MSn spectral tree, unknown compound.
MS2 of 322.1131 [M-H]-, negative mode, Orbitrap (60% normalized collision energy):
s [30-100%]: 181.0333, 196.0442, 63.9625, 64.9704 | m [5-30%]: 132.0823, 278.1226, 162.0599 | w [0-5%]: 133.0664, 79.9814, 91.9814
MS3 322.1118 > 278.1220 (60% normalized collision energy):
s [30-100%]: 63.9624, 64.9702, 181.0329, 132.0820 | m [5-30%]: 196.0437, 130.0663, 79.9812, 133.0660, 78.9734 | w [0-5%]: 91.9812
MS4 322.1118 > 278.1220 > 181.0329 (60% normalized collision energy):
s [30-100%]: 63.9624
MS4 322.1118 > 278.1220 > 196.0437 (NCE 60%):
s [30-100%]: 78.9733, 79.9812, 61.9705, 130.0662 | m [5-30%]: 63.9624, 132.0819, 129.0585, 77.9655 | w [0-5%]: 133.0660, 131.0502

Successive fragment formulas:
C16H20NO4S- -(CO2)-> C15H20NO2S- -(C6H11N)-> C9H9O2S-
C16H20NO4S- -(CO2)-> C15H20NO2S- -(C6H10)-> C9H10NO2S-
Suggest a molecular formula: C16H21NO4S
What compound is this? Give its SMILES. O=C(O)CC1CCCCN1S(=O)(=O)c1ccc2c(c1)CCC2
